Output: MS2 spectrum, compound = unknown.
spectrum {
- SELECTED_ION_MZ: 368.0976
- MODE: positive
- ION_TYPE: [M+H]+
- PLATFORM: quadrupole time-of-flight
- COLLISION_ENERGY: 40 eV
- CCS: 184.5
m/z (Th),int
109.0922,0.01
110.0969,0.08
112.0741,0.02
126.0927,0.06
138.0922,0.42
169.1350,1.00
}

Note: [M+H]+ assumed; M = 368.0976 - 1.0073 = 367.0903 Da.
The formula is C16H22BrN3O2 (+2.1 ppm, RDBE 7).
Top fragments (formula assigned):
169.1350 C9H17N2O+, loss of C7H6BrNO
138.0922 C8H12NO+, loss of C8H11BrN2O
126.0927 C7H12NO+, loss of C9H11BrN2O
110.0969 C7H12N+, loss of C9H11BrN2O2
Fragment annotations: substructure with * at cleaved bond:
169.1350 *C(C)N1CCC(C(=O)NC)CC1
126.0927 *CCC(CC*)C(=O)NC
110.0969 *C1CCN(C(*)C)CC1
The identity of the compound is CNC(=O)C1CCN(C(C)C(=O)Nc2cccc(Br)c2)CC1, formula C16H22BrN3O2.
